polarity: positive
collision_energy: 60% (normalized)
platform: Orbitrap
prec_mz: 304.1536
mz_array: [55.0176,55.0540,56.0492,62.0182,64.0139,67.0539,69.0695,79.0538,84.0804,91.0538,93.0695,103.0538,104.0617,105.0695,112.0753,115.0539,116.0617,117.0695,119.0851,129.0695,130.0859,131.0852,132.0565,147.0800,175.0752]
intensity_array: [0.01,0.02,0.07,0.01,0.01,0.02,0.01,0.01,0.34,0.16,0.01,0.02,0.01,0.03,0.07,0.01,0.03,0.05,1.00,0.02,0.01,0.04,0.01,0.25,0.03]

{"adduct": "[M+H]+", "neutral_mass": "303.1471", "precursor_ion": "C17H22NO4+", "fragments": "147.0800 C10H11O+; 119.0851 C9H11+; 84.0804 C5H10N+", "diagnostic_ions": "91.0538 = benzyl/tropylium, 84.0804 = tetrahydropyridinium (piperidine type)", "formula": "C17H21NO4", "rdbe": "8", "groups": "carboxylic acid, amide, benzene ring, piperidine", "smiles": "Cc1cc2c(cc1C)OC(C(=O)N1CCCC(C(=O)O)C1)C2"}
